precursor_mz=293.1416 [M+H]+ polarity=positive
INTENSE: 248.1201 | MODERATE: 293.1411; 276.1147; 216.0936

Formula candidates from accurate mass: C14H17FN4O2 (+2.6 ppm), C14H25FOS2 (+4.2 ppm), C14H26ClO2P (-5.4 ppm), C11H21FN4O2S (-8.9 ppm); 23 CHNOPSFCl formulas within 10 ppm
Formula: C14H17FN4O2
Write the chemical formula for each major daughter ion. 276.1147 C14H15FN3O2+, 248.1201 C13H15FN3O+, 216.0936 C12H11FN3+
Which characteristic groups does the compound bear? amide; methoxy; benzene ring; pyrrolidine; imidazole; aryl fluoride
Canonical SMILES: COC1CC(C(N)=O)N(c2nc3c(F)cccc3n2C)C1
Name: (2S,4S)-1-(4-fluoro-1-methyl-1H-1,3-benzodiazol-2-yl)-4-methoxypyrrolidine-2-carboxamide
Which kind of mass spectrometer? Bruker timsTOF Pro 2
Energy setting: 20 eV
CCS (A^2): 163.3
